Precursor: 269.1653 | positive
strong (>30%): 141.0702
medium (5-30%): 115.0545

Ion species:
[M+H]+
Formula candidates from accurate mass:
C17H20N2O (+1.7 ppm), C7H18F2N8O (+3.2 ppm), C16H25ClO (-5.1 ppm), C11H25ClN2O3 (+9.9 ppm); 14 CHNOPSFCl formulas within 10 ppm
What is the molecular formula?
C17H20N2O
What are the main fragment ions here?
141.0702 C11H9+
Give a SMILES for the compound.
CC1CN(Cc2cccc3ccccc23)CC1C(N)=O
Which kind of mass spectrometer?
Bruker timsTOF Pro 2
CE:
40 eV
Collision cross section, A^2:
162.7
